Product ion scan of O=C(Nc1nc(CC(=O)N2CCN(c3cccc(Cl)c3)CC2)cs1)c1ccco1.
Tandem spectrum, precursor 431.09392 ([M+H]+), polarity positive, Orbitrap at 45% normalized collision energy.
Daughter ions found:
# m/z  height
95.01244  32
154.04146  17
180.01088  11
197.08391  95
207.02232  100
235.01755  32
